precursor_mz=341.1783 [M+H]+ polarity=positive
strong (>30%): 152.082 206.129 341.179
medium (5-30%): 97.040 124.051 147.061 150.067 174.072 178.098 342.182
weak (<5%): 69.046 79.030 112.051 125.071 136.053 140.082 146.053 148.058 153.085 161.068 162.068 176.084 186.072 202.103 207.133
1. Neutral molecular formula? C19H21FN4O
2. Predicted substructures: benzene ring; indole; piperidine; aryl fluoride
3. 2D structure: CCn1ccnc(N2CCC(c3c[nH]c4cc(F)ccc34)CC2)c1=O
4. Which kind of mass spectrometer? Bruker timsTOF Pro 2
5. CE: 20/40/60 eV combined
